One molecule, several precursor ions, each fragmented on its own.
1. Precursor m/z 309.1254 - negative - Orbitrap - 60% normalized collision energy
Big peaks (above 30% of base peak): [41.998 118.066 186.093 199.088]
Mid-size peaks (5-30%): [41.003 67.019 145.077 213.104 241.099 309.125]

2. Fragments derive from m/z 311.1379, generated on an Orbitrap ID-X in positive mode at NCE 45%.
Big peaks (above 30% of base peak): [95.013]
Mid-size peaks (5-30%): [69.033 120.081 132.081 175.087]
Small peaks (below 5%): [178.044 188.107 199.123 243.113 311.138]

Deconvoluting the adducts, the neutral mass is 310.1327 from 309.1254 as [M-H]-; 310.1306 from 311.1379 as [M+H]+.
1. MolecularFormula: C18H18N2O3
2. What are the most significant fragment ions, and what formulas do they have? from the [M-H]- precursor, 241.099 C14H13N2O2-, 199.088 C12H11N2O-, 186.093 C12H12NO-, 118.066 C8H8N-, 41.998 CNO-
3. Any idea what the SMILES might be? O=C(Nc1ccc2c(c1)CN(C(=O)c1ccco1)CC2)C1CC1
